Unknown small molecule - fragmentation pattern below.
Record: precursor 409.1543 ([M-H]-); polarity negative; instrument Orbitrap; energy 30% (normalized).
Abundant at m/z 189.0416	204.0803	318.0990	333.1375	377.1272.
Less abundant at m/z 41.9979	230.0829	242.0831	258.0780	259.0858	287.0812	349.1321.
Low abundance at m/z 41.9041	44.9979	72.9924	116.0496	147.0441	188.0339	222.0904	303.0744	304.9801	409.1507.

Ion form [M-H]-; neutral M computed as 409.1543 + 1.0073 = 410.1616.
Q: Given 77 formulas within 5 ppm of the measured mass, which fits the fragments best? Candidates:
C16H20F2N8O3 -2.6 ppm, 99%
C10H28ClFN8O4S -2.7 ppm, 83%
C26H22N2O3 -3.6 ppm, 99%
Equal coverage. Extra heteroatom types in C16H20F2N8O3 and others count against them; C26H22N2O3 stands (-3.6 ppm, RDBE 17).
Peak-by-peak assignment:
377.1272 C25H17N2O2-, loss of methanol (CH4O)
333.1375 C24H17N2-, loss of C2H4O3
318.0990 C19H14N2O3-, loss of C7H7
287.0812 C18H11N2O2-, loss of C8H10O
259.0858 C17H11N2O-, loss of C9H10O2
258.0780 C17H10N2O-, loss of C9H11O2
204.0803 C15H10N-, loss of C11H11NO3
189.0416 C10H7NO3-, loss of C16H14N
41.9979 CNO-, loss of C25H21NO2; cyanate
Suggested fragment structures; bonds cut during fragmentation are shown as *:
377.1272 *C(=O)C(Cc1ccccc1)NC(=O)c1cc(-c2ccccc2)nc2ccccc12
318.0990 *C(NC(=O)c1cc(-c2ccccc2)nc2ccccc12)C(=O)OC
287.0812 *C(=O)C(*)NC(=O)c1cc(-c2ccccc2)nc2ccccc12
259.0858 *C(*)NC(=O)c1cc(-c2ccccc2)nc2ccccc12
With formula C26H22N2O3, the structure that explains the spectrum is COC(=O)C(Cc1ccccc1)NC(=O)c1cc(-c2ccccc2)nc2ccccc12.
Into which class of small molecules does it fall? Organic acids and derivatives > Carboxylic acids and derivatives > Amino acids, peptides, and analogues
